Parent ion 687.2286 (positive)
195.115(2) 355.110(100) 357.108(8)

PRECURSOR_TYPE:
[2M+Na]+
Give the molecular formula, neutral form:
C17H20N2O3S
Report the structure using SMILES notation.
CCOc1ccc(-c2nc(C(=O)N3CCCC(O)C3)cs2)cc1
Which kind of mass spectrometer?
Bruker timsTOF Pro 2
Energy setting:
60 eV
CCS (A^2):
254.7
